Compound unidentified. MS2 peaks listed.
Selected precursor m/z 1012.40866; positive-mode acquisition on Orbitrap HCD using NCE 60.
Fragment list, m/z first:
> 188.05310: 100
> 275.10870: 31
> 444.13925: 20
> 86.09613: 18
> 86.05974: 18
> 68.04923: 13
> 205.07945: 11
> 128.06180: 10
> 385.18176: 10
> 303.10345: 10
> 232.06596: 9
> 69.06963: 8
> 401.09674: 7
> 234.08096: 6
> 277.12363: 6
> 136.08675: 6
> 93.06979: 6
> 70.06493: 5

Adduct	[M+H]+
Neutral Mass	1011.4014
Precursor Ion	C50H63ClN11O6S2+
Fragments	205.07945 C11H13N2S+; 188.05310 C11H10NS+; 70.06493 C4H8N+
Diagnostic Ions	70.06493 = pyrrolinium (proline/pyrrolidine immonium)
Formula	C50H62ClN11O6S2
Rdbe	25
Groups	amide; alcohol; aniline nitrogen; benzene ring; piperazine; pyrrolidine; thiazole
Smiles	Cc1nc(Nc2ncc(C(=O)Nc3c(C)cccc3Cl)s2)cc(N2CCN(C(=O)CCCCCCC(=O)NC(C(=O)N3CC(O)CC3C(=O)NCc3ccc(-c4scnc4C)cc3)C(C)(C)C)CC2)n1
